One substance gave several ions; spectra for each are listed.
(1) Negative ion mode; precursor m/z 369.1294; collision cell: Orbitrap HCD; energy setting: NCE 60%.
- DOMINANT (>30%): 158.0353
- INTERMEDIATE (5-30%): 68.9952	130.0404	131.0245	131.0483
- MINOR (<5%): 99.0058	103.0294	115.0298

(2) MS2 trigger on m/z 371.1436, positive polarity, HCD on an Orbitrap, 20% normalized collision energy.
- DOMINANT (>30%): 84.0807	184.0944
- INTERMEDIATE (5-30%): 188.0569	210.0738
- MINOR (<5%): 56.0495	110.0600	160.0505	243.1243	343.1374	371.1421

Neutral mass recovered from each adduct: 370.1367 from 369.1294 as [M-H]-; 370.1363 from 371.1436 as [M+H]+.
formula	C15H17F3N6O2
fragments	from the [M-H]- precursor, 131.0245 C7H3N2O-, 130.0404 C7H4N3-, 68.9952 CF3-
smiles	O=C(Nc1ccc(-n2cnnn2)cc1)N1CCCC(OCC(F)(F)F)C1
